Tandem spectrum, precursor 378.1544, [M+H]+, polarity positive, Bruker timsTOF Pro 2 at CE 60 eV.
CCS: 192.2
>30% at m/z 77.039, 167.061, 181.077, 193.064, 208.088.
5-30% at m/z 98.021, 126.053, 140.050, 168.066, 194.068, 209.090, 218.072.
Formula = C18H18F3N5O
Smiles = Cc1nn(-c2ccccc2)c2nc(C(=O)NC(CCN)C(F)(F)F)ccc12
